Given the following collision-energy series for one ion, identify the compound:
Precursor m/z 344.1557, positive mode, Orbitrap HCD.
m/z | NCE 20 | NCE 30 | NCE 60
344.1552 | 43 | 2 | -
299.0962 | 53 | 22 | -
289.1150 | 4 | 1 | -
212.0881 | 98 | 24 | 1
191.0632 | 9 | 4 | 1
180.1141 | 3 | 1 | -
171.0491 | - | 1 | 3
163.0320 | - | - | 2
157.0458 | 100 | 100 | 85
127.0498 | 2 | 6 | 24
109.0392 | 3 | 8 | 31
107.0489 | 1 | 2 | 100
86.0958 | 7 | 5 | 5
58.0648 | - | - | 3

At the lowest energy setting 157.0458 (C8H7F2O+) is the base peak; at the highest, 107.0489 (C7H7O+) is.
Q: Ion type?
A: [M+H]+
Q: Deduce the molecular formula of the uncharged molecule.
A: C19H19F2N3O
Q: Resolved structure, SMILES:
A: Cc1nc2ccccc2n1C1CN(Cc2ccc(OC(F)F)cc2)C1
